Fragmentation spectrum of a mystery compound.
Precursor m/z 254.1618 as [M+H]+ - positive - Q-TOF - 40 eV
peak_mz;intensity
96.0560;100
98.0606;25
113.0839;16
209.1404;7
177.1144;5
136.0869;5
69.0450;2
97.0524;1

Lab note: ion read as [M+H]+, so M = 254.1618 - 1.0073 = 253.1545 Da.
Against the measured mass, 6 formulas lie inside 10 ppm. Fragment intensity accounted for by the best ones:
C8H20FN5O3 -2.0 ppm, 18%
C11H19N5O2 +2.6 ppm, 100%
C9H24N3O3P -4.0 ppm, 18%
The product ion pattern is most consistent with C11H19N5O2 (mass error +2.6 ppm, RDBE 5).
MS2 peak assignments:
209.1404 C10H17N4O+, loss of formamide (or NH3 + CO) (CH3NO)
177.1144 C9H13N4+, loss of C2H7NO2
113.0839 C4H9N4+, loss of C7H11NO2
98.0606 C5H8NO+, loss of C6H12N4O
96.0560 C4H6N3+, loss of C7H14N2O2
Identification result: 2-(methoxymethyl)-1-[(2-methyl-2H-1,2,3-triazol-4-yl)methyl]pyrrolidine-2-carboxamide (C11H19N5O2) with SMILES COCC1(C(N)=O)CCCN1Cc1cnn(C)n1.
